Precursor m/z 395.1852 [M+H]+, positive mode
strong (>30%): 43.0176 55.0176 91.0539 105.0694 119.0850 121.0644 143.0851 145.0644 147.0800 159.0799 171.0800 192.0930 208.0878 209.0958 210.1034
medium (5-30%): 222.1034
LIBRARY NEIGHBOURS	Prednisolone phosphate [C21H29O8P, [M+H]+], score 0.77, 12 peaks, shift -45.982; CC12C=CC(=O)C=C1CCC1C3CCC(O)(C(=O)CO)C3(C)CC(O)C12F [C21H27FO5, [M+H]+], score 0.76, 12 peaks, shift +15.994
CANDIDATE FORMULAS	C22H28F2O2S (+0.3 ppm), C14H30ClF3N4OS (-0.4 ppm), C17H32ClN2O4P (-2.3 ppm), C21H27FO6 (-3.2 ppm), C14H28Cl2N8O (+4.1 ppm); 51 CHNOPSFCl formulas within 5 ppm
FORMULA	C21H27FO6
CLASS	Lipids and lipid-like molecules > Steroids and steroid derivatives > Hydroxysteroids
SMILES	CC12C=CC(=O)C=C1CCC1C3CC(O)C(O)(C(=O)CO)C3(C)CC(O)C12F
NAME	triamcinolone
INSTRUMENT	Orbitrap ID-X
COLLISION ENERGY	NCE 60%
